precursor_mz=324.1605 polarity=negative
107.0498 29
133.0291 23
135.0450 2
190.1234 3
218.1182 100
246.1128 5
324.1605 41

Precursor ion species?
[M-H]-
Give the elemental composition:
C20H23NO3
What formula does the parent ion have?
C20H22NO3-
Compound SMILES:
O=C(Cc1ccc(O)cc1)N1CCCC1CC(O)c1ccccc1
Instrument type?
Orbitrap ID-X
Collision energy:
NCE 30
